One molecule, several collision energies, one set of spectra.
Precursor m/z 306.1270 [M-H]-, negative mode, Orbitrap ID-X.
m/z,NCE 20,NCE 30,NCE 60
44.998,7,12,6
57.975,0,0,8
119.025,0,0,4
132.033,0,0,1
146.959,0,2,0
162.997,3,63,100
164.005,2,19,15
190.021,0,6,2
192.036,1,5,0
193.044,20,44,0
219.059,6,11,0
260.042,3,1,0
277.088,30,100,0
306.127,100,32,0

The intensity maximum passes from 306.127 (C15H20N3O2S-) at low energy to 162.997 (C7H3N2OS-) at high energy.
1. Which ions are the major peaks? 277.088 C13H15N3O2S-; 219.059 C11H11N2OS-; 193.044 C9H9N2OS-; 164.005 C7H4N2OS-; 162.997 C7H3N2OS-
2. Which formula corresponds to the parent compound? C15H21N3O2S
3. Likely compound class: Organoheterocyclic compounds > Benzimidazoles
4. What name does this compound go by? Fabomotizole
5. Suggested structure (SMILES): CCOc1ccc2nc(SCCN3CCOCC3)[nH]c2c1
